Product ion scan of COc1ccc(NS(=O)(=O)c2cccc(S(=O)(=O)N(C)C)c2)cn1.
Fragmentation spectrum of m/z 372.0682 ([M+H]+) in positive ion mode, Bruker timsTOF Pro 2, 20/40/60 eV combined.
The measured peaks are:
81.045 85 C4H5N2+
82.029 104
96.044 25 C5H6NO+
109.040 794 C5H5N2O+
123.056 80 C6H7N2O+
124.064 483 C6H8N2O+
184.063 26
199.087 23
264.057 40 C12H12N2O3S+
372.069 999 C14H18N3O5S2+
